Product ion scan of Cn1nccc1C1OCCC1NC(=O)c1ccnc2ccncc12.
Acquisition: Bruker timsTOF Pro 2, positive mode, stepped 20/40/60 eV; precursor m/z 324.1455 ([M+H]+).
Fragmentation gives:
'102.0343' '22'
'129.0453' '76'
'131.0601' '11'
'151.0871' '18'
'157.0402' '50'
'242.0928' '15'
'306.1355' '29'
'324.1461' '100'
CCS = 170.6
